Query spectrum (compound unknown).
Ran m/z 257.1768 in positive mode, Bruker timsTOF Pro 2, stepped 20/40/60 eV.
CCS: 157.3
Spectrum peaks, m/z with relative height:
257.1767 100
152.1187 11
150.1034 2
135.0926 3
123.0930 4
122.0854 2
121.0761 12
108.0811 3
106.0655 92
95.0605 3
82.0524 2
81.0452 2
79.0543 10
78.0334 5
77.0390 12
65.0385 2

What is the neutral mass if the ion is [M+H]+? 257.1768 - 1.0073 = 256.1695 Da.
Formula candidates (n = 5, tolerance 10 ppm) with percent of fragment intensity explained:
C12H21FN4O -1.6 ppm, 100%
C15H20N4 +2.8 ppm, 100%
C14H25ClN2 -4.3 ppm, 18%
C9H22F2N4O2 -6.1 ppm, 4%
C14H24O4 +8.1 ppm, 15%
Tie-break: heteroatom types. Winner C15H20N4 (+2.8 ppm, RDBE 8); runner-up C12H21FN4O needs more element kinds.
Sub-formulas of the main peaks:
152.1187 C8H14N3+, loss of C7H7N
121.0761 C7H9N2+, loss of C8H12N2
106.0655 C7H8N+, loss of C8H13N3
79.0543 C6H7+, loss of C9H14N4
77.0390 C6H5+, loss of C9H16N4
Formula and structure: C15H20N4; n1cccc(CNCC2CCc3nccn3C2)c1C
